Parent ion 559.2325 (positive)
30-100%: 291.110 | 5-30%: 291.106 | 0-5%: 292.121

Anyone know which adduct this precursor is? [2M+Na]+. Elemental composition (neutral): C16H16N2O2. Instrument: Bruker timsTOF Pro 2. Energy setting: 20 eV. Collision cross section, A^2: 246.9.
